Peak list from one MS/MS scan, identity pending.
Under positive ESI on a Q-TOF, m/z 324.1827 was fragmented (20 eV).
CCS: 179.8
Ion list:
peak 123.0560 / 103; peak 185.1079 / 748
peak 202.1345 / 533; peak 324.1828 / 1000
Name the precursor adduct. [M+H]+. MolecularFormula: C18H21N5O. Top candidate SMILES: Cc1cc(C)n(-c2ccccc2CNC(=O)Cc2cc(C)[nH]n2)n1.
